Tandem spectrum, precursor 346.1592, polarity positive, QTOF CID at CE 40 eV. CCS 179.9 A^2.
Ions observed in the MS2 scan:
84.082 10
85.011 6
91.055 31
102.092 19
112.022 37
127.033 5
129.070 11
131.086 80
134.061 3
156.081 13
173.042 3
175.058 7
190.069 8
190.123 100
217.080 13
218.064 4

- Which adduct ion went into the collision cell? [M+H]+
- Enter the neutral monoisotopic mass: 345.1511
- Formula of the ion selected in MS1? C18H24N3O2S+
- Key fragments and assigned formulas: 190.123 C12H16NO+, 131.086 C10H11+, 112.022 C5H6NS+
- Peak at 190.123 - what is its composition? C12H16NO+
- From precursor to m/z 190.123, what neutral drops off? C6H8N2OS
- Which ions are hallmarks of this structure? 91.055 = benzyl/tropylium, 84.082 = tetrahydropyridinium (piperidine type)
- Formula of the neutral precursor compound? C18H23N3O2S
- Calculate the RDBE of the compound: 9
- Which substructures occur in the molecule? amide; alcohol; tertiary amine; benzene ring; piperidine; thiazole
- SMILES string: CCc1ncsc1NC(=O)C(c1ccccc1)N1CCC(O)CC1
